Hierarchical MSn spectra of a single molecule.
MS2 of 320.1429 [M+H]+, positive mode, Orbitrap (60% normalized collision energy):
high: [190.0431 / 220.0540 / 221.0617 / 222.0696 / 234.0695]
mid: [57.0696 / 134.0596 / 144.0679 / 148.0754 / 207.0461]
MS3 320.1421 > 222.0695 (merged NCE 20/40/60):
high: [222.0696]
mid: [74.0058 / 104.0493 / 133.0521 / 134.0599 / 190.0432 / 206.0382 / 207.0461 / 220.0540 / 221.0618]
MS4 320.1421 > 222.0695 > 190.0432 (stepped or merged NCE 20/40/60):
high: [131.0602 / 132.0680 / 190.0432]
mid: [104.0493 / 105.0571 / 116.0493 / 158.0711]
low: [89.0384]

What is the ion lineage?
C16H22N3O2S+ -(C6H10O)-> C10H12N3OS+ -(CH4O)-> C9H8N3S+
Composition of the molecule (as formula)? C16H21N3O2S. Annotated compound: 1-{[5-(2-methoxyphenyl)-4-methyl-4H-1,2,4-triazol-3-yl]sulfanyl}-3,3-dimethylbutan-2-one. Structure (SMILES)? COc1ccccc1-c1nnc(SCC(=O)C(C)(C)C)n1C.
